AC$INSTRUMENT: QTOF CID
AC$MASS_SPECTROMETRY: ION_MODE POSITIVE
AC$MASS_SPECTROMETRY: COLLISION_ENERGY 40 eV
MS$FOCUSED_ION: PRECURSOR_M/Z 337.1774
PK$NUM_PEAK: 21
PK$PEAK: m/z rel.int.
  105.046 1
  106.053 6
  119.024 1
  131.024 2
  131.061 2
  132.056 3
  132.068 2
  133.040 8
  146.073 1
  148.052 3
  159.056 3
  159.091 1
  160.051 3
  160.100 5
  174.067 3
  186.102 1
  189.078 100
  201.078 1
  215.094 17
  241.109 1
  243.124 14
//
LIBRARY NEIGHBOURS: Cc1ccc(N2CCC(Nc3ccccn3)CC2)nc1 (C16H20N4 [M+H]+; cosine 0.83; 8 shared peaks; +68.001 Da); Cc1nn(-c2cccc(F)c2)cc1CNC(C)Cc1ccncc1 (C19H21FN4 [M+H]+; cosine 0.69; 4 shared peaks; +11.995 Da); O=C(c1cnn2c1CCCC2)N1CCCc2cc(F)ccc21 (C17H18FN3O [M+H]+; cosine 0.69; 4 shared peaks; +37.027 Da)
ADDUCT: [M+H]+
FORMULA: C18H20N6O
PRECURSOR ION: C18H21N6O+
FRAGMENTS: 243.124 C13H15N4O+; 215.094 C11H11N4O+; 189.078 C9H9N4O+
SMILES: Cc1noc(-c2cccnc2N2CCC(Nc3cccnc3)CC2)n1
